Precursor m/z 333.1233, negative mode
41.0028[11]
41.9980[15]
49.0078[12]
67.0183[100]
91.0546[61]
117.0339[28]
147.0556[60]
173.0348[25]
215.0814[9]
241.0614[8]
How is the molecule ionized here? [M-H]-
How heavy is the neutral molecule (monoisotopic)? 334.1317
Possible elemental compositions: C11H24ClFN2O6 (-0.3 ppm), C16H22F3O2P (-1.1 ppm), C14H23ClN2O5 (+3.1 ppm), C20H18N2O3 (-3.5 ppm); 31 CHNOPSFCl formulas within 5 ppm
What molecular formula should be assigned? C20H18N2O3
Which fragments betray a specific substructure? 41.9980 = cyanate
Functional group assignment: amide, benzene ring, furan
Give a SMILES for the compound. Cc1ccc(NC(=O)c2ccco2)cc1NC(=O)Cc1ccccc1
MS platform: Orbitrap ID-X
Collision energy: NCE 60
